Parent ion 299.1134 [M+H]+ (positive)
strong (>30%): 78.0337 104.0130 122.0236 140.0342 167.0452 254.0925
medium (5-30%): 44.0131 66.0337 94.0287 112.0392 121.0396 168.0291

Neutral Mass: 298.1066
Formula: C15H14N4O3
Precursor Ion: C15H15N4O3+
Smiles: c1cccc(C(NC(=O)c2cccc(C(N)=O)n2)C(N)=O)c1
Instrument: Orbitrap ID-X, MSn scans merged into one pseudo-MS2
Collision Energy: merged NCE 15/20/30/40/60
